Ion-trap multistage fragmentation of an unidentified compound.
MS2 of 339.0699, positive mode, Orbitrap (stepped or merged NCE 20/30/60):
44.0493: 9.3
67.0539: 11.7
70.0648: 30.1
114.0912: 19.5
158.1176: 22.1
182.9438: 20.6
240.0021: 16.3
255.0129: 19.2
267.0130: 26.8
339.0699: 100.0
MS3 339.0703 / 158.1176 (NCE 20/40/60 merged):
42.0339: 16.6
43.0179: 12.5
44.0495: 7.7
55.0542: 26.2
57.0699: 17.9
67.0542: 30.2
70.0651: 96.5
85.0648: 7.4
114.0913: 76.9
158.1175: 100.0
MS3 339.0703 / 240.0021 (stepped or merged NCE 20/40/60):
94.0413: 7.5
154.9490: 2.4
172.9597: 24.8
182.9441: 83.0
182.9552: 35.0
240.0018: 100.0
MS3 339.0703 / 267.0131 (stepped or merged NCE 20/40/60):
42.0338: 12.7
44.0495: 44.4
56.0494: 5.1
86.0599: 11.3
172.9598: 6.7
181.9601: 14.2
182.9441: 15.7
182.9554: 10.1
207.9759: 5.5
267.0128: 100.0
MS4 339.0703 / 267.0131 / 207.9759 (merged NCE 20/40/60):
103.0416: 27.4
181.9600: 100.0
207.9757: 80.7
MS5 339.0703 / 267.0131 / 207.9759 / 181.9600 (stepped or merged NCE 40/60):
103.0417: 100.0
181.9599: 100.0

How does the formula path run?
C15H20BrN2O2+, minus C5H9NO gives C10H11BrNO+
C15H20BrN2O2+, minus C4H8O gives C11H12BrN2O+, minus C2H5NO gives C9H7BrN+, minus C2H2 gives C7H5BrN+
{"adduct": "[M+H]+", "formula": "C15H19BrN2O2", "smiles": "O=C(NC1CN(C2CCOCC2)C1)c1cccc(Br)c1"}
